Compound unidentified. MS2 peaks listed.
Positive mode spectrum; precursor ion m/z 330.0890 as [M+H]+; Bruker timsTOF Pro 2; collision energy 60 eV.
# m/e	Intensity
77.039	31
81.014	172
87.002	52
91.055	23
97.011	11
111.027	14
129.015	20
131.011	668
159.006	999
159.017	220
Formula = C14H14F3N3OS
Smiles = CC(C)(C)c1nnc(CNC(=O)c2ccc(F)c(F)c2F)s1
